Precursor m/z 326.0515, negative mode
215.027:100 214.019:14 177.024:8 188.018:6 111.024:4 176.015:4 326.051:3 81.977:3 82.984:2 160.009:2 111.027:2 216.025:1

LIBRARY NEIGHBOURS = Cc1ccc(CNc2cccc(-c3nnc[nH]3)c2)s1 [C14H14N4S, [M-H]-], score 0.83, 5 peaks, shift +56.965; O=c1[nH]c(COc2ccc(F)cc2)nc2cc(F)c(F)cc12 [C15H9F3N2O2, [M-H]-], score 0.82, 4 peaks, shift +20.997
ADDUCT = [M-H]-
NEUTRAL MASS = 327.0590
FORMULA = C15H10FN5OS
RDBE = 13
SMILES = Fc1ccc(OCc2nn3c(-c4ccncc4)nnc3s2)cc1
INSTRUMENT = Bruker timsTOF Pro 2
COLLISION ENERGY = 20 eV
CCS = 171.7
